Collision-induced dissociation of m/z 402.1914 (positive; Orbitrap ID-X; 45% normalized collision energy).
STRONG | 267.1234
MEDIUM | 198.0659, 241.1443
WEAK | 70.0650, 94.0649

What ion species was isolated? [M+H]+. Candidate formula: C23H23N5O2. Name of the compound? 3-(3-ACETYLPHENYL)-1-{3-[6-(PYRROLIDIN-1-YL)PYRIDAZIN-3-YL]PHENYL}UREA. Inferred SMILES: CC(=O)c1cccc(NC(=O)Nc2cccc(-c3ccc(N4CCCC4)nn3)c2)c1.
